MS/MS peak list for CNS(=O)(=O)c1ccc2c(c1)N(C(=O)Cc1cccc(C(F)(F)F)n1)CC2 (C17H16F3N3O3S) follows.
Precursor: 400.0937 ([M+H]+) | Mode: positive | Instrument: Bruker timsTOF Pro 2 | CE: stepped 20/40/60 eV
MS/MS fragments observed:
#,m/z,rel_int,ion
1,400.0943,48,C17H17F3N3O3S+
2,382.0835,8,C17H15F3N3O2S+
3,213.0700,32,
4,201.0641,10,C9H8F3N2+
5,188.0327,40,C8H5F3NO+
6,182.0276,4,
7,178.0485,10,
8,160.0375,100,C7H5F3N+
9,149.1081,4,
10,140.0314,10,
11,133.0269,4,
12,118.0659,23,
13,110.0409,7,
CCS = 191.0
